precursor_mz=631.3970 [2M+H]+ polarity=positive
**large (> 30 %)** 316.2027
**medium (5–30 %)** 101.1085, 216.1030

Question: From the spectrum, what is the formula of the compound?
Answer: C18H25N3O2
Question: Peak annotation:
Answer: 316.2027 C18H26N3O2+, 216.1030 C13H14NO2+, 101.1085 C5H13N2+
Question: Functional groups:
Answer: amide; lactam; secondary amine; benzene ring; pyrrolidine
Question: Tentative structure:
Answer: Cc1ccc(N2CCC(C(=O)N(C)C3CCNC3)C2=O)cc1C
Question: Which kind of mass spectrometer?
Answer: Bruker timsTOF Pro 2
Question: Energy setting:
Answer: stepped 20/40/60 eV
Question: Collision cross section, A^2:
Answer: 262.7
